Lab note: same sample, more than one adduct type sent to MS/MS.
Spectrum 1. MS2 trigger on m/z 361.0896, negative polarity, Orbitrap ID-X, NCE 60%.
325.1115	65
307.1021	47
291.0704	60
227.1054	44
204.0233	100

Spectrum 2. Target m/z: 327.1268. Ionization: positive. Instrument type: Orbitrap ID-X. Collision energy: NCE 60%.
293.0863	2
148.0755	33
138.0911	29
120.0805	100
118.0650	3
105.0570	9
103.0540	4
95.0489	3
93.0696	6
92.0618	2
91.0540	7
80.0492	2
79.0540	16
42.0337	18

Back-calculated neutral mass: 326.1202 from 361.0896 as [M+Cl]-, 326.1195 from 327.1268 as [M+H]+.
FORMULA	C17H18N4OS
FRAGMENTS	from the [M+H]+ precursor, 148.0755 C9H10NO+, 120.0805 C8H10N+, 105.0570 C7H7N+, 79.0540 C6H7+, 42.0337 C2H4N+
SMILES	Cc1sc(-c2ccn[nH]2)cc1NC(=O)c1cccc(N(C)C)c1
NAME	3-(DIMETHYLAMINO)-N-[2-METHYL-5-(1H-PYRAZOL-5-YL)THIOPHEN-3-YL]BENZAMIDE
